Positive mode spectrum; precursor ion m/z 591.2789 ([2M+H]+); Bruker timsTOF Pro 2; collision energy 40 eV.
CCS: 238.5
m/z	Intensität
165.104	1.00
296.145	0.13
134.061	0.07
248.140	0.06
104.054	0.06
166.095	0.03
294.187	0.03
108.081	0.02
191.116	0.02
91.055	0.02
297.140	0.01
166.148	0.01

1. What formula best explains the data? C14H21N3O2S
2. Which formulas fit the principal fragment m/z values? 248.140 C13H18N3O2+, 134.061 C8H8NO+, 104.054 C4H10NS+
3. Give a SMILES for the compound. c1(C(=O)NC)ccc(NC(=O)C(N)CCSC)c(C)c1
